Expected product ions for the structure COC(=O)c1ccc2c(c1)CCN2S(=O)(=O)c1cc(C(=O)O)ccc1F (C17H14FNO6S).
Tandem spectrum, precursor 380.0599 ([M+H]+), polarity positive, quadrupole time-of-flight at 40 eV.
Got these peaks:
strong (>30%): 117.057 144.045 145.053 348.034
medium (5-30%): 116.050 118.066 176.070 177.079
